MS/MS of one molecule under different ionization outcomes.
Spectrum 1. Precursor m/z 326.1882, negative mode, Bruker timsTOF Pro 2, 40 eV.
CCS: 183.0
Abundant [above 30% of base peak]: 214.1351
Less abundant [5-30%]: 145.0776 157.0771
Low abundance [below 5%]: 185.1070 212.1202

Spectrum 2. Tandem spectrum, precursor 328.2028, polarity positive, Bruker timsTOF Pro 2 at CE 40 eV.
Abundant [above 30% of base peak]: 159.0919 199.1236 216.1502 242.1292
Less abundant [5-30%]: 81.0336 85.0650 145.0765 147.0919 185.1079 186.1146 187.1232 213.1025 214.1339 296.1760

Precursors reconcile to 327.1955 from 326.1882 as [M-H]-, 327.1955 from 328.2028 as [M+H]+.
Formula	C19H25N3O2
Fragments	from the [M-H]- precursor, 214.1351 C13H16N3-; 212.1202 C13H14N3-; 157.0771 C10H9N2-; 145.0776 C9H9N2-
Smiles	COC(C(=O)N1CCCC(c2nc3cc(C)ccc3[nH]2)C1)C1CC1
